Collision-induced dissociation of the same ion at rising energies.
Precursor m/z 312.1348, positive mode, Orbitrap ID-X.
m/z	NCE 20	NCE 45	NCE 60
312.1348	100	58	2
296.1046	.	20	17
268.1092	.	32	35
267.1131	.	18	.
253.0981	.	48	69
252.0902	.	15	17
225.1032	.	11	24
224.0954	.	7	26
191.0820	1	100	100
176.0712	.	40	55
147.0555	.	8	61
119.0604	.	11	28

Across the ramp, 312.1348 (C17H18N3O3+) is the base peak at the low end and 191.0820 (C10H11N2O2+) at the high end.
Which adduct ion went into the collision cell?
[M+H]+
Provide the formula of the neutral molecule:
C17H17N3O3
Based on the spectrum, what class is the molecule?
Organoheterocyclic compounds > Benzodiazepines
Annotation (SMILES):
COc1cc2c(cc1OC)C(c1ccc(N)cc1)=NNC(=O)C2
Proper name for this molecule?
CFM-2
